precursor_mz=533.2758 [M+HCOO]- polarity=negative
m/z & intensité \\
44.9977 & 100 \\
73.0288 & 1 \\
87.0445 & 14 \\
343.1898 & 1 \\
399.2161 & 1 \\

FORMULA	C28H40O7
PRECURSOR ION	C29H41O9-
FRAGMENTS	87.0445 C4H7O2-, 44.9977 CHO2-
CLASS	Steroids and steroid derivatives / Pregnane steroids
SMILES	CCCC(=O)OC1(C(=O)COC(=O)CC)CCC2C3CCC4=CC(=O)CCC4(C)C3C(O)CC21C
NAME	Hydrocortisone buteprate
INSTRUMENT	Orbitrap ID-X
COLLISION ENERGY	NCE 20
